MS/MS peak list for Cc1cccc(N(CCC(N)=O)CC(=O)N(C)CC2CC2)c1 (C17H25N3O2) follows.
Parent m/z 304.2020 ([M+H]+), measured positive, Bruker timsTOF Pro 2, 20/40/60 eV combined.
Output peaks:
>30%: 120.081 191.118 245.166
5-30%: 91.055 98.097 134.097 162.092 174.092 174.129 233.165 304.203
<5%: 72.045 86.097 118.066 132.081 148.077 189.103 202.087 203.118 287.176
CCS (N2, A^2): 175.6
